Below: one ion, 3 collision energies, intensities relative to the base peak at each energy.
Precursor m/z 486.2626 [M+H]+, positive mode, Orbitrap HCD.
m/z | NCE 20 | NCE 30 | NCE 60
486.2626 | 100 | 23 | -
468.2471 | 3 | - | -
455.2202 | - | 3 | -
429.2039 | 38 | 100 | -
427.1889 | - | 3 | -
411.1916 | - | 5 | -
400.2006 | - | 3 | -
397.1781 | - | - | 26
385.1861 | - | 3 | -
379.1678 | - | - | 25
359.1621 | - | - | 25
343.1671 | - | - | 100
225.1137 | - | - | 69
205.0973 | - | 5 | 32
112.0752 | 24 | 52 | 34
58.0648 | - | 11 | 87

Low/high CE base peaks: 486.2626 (C27H32N7O2+) / 343.1671 (C20H19N6+).
Dominant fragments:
429.2039 C24H25N6O2+, 397.1781 C23H21N6O+, 379.1678 C23H19N6+, 343.1671 C20H19N6+, 225.1137 C13H13N4+, 205.0973 C11H13N2O2+, 58.0648 C3H8N+
Which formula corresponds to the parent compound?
C27H31N7O2
Any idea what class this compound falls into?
Benzenoids > Benzene and substituted derivatives > Anilides
Translate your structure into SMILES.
C=CC(=O)Nc1cc(Nc2nccc(-c3cn(C)c4ccccc34)n2)c(OC)cc1N(C)CCNC
